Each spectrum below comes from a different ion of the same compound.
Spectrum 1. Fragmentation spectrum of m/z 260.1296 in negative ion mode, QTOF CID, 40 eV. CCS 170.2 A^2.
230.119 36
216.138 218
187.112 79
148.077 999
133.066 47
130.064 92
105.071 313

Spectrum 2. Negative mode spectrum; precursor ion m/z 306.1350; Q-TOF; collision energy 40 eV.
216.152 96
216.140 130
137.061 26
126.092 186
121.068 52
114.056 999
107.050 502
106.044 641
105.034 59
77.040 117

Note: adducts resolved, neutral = 261.1369 from 260.1296 as [M-H]-, 261.1368 from 306.1350 as [M+HCOO]-.
FORMULA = C15H19NO3
FRAGMENTS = from the [M-H]- precursor, 216.138 C14H18NO-; 187.112 C13H15O-; 148.077 C9H10NO-; 133.066 C9H9O-; 105.071 C8H9-
SMILES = Cc1ccc(C(=O)N2CCC(C)(C(=O)O)C2)cc1C
